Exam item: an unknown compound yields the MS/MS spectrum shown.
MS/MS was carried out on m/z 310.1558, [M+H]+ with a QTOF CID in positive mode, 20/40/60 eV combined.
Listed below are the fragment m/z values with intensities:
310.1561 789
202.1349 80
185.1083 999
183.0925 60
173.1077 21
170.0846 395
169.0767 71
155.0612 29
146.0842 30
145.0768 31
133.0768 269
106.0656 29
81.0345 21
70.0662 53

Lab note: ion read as [M+H]+, so M = 310.1558 - 1.0073 = 309.1485 Da.
Of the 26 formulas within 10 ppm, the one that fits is C18H19N3O2 (+2.6 ppm, RDBE 11).
Can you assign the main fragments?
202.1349 C12H16N3+, loss of C6H4O2
185.1083 C12H13N2+, loss of C6H7NO2
170.0846 C11H10N2+, loss of C7H10NO2
169.0767 C11H9N2+, loss of C7H11NO2
133.0768 C8H9N2+, loss of C10H11NO2
Substructures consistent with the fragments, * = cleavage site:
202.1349 *N1CCCC1c1nc2cc(C)ccc2[nH]1
185.1083 *CCCC(*)c1nc2cc(C)ccc2[nH]1
170.0846 *CCC(*)c1nc2cc(C)ccc2[nH]1
169.0767 *CCC(*)c1nc2cc(C)ccc2[nH]1
The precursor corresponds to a C18H19N3O2 species with structure Cc1ccc2[nH]c(C3CCCN3C(=O)Cc3ccoc3)nc2c1.
